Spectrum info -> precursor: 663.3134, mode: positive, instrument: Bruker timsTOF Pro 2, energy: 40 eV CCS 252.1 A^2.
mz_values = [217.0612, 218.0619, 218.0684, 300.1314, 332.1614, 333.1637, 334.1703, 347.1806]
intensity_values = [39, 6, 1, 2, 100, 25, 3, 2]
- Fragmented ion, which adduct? [2M+H]+
- Molecule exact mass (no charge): 331.1532
- What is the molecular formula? C17H21N3O4
- What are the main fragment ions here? 332.1614 C17H22N3O4+, 217.0612 C11H9N2O3+
- Compound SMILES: COCc1nnc(-c2cccc(C(=O)N3CCOCC(C)C3)c2)o1
